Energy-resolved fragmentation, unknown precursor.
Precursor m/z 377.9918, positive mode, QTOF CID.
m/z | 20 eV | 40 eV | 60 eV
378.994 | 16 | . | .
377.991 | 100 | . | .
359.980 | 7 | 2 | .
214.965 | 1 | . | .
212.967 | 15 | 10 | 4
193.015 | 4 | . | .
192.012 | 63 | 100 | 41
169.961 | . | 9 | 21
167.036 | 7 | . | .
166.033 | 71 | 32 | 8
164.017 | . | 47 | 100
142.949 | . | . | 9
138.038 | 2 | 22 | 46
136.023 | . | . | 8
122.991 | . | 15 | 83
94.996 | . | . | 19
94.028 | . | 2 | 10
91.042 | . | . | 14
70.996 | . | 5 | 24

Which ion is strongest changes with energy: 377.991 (C15H13BrN3O2S+) at the low end, 164.017 (C8H6NOS+) at the high end.
adduct	[M+H]+
fragments	212.967 C7H6BrN2O+, 192.012 C9H6NO2S+, 169.961 C6H5BrN+, 166.033 C8H8NOS+, 164.017 C8H6NOS+, 138.038 C7H8NS+, 91.042 C6H5N+
formula	C15H12BrN3O2S
smiles	Cc1cnc(NC(=O)c2nc(-c3ccco3)sc2C)c(Br)c1
